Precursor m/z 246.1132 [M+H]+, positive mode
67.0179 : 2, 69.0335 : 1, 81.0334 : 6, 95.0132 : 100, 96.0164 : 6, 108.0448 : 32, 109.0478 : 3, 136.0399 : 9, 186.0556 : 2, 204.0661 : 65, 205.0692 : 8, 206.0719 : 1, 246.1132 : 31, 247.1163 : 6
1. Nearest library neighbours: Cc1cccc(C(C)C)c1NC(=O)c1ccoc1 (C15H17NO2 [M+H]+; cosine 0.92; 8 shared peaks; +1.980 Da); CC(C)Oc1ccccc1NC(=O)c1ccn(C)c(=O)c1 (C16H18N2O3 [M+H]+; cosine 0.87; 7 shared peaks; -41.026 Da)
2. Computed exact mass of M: 245.1052
3. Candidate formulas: C14H15NO3 (+3.0 ppm), C9H16ClN5O (+6.5 ppm), C8H16N5O2P (+7.2 ppm), C9H15F4NO2 (+8.3 ppm), C7H12FN7O2 (+9.3 ppm); 12 CHNOPSFCl formulas within 10 ppm
4. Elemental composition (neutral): C14H15NO3
5. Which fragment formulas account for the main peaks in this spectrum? 204.0661 C11H10NO3+, 136.0399 C7H6NO2+, 108.0448 C6H6NO+, 95.0132 C5H3O2+
6. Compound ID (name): N-[4-(propan-2-yloxy)phenyl]furan-3-carboxamide
7. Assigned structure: CC(C)Oc1ccc(NC(=O)c2ccoc2)cc1
8. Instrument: Bruker timsTOF Pro 2
9. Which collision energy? 20/40/60 eV combined
10. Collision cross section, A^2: 159.7
